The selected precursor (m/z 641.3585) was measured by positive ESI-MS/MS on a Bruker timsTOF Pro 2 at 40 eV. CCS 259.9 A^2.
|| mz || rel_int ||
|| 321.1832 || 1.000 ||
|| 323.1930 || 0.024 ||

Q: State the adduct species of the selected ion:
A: [2M+H]+
Q: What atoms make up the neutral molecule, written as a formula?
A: C18H20N6
